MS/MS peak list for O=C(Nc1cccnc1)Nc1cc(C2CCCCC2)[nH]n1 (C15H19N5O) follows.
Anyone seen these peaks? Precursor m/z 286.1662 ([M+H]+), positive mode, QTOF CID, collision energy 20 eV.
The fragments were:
95.0610=10 C5H7N2+;121.0401=8 C6H5N2O+;166.1343=100 C9H16N3+;192.1134=7 C10H14N3O+;286.1666=39 C15H20N5O+
CCS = 177.8
